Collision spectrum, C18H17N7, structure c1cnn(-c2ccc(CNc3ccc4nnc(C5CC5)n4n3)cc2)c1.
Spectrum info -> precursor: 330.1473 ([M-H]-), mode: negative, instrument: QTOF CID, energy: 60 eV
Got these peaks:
89.0146; 100 / 159.0667; 62 [C8H7N4-] / 132.0566; 25 / 143.0613; 15 [C9H7N2-] / 90.0220; 8 / 130.0558; 7 / 117.0448; 4 / 92.0268; 3 / 104.0500; 3 [C7H6N-]
